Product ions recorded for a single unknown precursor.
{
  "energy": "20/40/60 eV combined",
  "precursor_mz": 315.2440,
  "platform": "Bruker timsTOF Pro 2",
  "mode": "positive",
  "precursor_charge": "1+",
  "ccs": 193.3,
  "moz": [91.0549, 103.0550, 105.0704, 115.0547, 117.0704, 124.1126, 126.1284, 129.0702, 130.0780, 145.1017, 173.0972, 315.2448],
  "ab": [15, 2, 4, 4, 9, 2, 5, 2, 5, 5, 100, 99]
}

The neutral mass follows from [M+H]+ as 315.2440 - 1.0073 = 314.2367 Da.
10 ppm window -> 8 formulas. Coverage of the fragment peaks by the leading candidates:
C20H30N2O +2.9 ppm, 100%
C10H28F2N8O +4.2 ppm, 66%
C13H27FN8 +7.8 ppm, 20%
The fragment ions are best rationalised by C20H30N2O (delta +2.9 ppm, RDBE 7).
With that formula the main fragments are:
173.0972 C12H13O+, loss of C8H18N2
145.1017 C11H13+, loss of C9H18N2O
130.0780 C10H10+, loss of C10H21N2O
117.0704 C9H9+, loss of C11H22N2O
91.0549 C7H7+, loss of C13H24N2O; benzyl/tropylium
Structural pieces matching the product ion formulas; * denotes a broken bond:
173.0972 *C(=O)c1ccc(C2CCCC2)cc1
145.1017 *c1ccc(C2CCCC2)cc1
Solution: 4-cyclopentyl-N-[(1-ethylpiperidin-3-yl)methyl]benzamide (C20H30N2O), SMILES C(C)N1CCCC(CNC(=O)c2ccc(C3CCCC3)cc2)C1.
